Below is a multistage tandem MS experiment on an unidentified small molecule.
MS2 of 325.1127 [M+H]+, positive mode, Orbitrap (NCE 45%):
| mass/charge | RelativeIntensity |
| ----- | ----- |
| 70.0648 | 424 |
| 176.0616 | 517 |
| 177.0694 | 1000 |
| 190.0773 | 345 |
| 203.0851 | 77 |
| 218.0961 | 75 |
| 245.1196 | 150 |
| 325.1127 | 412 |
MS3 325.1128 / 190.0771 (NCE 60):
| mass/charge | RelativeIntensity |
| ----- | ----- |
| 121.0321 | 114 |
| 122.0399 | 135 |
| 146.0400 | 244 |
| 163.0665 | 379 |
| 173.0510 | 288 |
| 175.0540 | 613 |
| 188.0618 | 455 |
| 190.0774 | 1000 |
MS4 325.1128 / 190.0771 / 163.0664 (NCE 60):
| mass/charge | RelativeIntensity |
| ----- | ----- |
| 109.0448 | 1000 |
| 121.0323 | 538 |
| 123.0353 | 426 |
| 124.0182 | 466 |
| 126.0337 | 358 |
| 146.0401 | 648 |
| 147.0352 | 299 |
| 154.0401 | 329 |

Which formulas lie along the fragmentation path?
C14H18FN4O2S+, minus C4H9NO2S gives C10H9FN3+, minus CHN gives C9H8FN2+
Elemental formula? C14H17FN4O2S. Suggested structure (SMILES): Fc1ccc2ncnc(N3CCC(N(C)S(C)(=O)=O)C3)c2c1. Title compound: N-[1-(6-fluoroquinazolin-4-yl)pyrrolidin-3-yl]-N-methylmethanesulfonamide.
